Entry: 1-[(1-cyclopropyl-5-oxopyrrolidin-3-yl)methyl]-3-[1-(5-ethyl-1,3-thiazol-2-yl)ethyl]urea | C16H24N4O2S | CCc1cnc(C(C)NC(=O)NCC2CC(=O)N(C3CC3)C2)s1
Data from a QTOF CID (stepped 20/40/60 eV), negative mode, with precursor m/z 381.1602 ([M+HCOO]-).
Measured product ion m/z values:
**> 30 %** 335.155 112.023
**5–30 %** 249.135 253.025
**≤ 5 %** 253.029 235.128
